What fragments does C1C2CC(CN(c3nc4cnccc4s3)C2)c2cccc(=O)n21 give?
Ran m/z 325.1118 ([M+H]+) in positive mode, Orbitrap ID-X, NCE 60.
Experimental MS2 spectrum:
Moderate (5-30%): 164.0279,146.0601,137.0169,136.0089,132.0808
Major (30-100%): 325.1122,178.0435,160.0758
